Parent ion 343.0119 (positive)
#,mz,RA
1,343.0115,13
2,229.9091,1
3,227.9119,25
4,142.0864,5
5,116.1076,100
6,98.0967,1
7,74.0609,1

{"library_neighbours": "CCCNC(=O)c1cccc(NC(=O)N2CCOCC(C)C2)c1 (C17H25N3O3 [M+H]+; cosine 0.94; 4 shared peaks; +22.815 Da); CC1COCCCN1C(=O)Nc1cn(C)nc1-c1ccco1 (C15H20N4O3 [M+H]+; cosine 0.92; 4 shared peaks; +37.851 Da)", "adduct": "[M+H]+", "neutral_mass": "342.0038", "formula": "C13H15BrN2O2S", "fragments": "227.9119 C7H3BrNOS+; 142.0864 C7H12NO2+; 116.1076 C6H14NO+", "smiles": "CCC1CN(C(=O)c2cc3cc(Br)sc3[nH]2)CCO1", "name": "4-{2-bromo-6H-thieno[2,3-b]pyrrole-5-carbonyl}-2-ethylmorpholine", "instrument": "Bruker timsTOF Pro 2", "collision_energy": "20 eV", "ccs": "173.4"}
